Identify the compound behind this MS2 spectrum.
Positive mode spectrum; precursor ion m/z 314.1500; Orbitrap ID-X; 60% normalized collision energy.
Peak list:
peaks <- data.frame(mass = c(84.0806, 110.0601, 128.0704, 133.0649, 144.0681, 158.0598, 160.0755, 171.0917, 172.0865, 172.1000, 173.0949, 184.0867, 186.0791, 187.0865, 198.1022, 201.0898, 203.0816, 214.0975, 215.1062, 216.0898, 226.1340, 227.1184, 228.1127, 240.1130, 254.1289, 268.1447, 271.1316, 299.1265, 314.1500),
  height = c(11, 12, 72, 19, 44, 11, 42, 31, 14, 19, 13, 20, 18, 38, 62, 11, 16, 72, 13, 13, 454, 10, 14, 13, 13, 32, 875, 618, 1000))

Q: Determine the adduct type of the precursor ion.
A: [M+H]+
Q: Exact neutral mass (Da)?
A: 313.1426
Q: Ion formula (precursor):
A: C17H20N3O3+
Q: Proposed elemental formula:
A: C17H19N3O3
Q: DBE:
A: 10
Q: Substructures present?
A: carboxylic acid, methoxy, benzene ring, piperidine, pyrimidine
Q: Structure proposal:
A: COc1ccc(-c2cc(N3CCCC(C(=O)O)C3)ncn2)cc1
